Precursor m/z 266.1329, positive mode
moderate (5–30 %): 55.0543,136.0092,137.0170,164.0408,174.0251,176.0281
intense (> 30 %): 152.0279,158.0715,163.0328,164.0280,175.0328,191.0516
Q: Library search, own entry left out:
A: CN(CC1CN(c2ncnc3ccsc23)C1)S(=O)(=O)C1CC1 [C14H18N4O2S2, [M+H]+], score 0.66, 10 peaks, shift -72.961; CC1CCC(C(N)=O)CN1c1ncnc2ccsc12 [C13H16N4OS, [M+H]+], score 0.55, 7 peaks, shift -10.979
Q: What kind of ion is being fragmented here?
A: [M+H]+
Q: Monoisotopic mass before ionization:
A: 265.1249
Q: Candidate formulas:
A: C10H20FN3O2S (-1.5 ppm), C13H19N3OS (+2.8 ppm), C12H21ClFNO2 (+4.3 ppm); 9 CHNOPSFCl formulas within 5 ppm
Q: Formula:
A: C13H19N3OS
Q: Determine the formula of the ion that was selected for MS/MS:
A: C13H20N3OS+
Q: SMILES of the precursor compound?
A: CC(C)(C)CC(O)CNc1ncnc2ccsc12
Q: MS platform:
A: Orbitrap ID-X
Q: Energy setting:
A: NCE 60
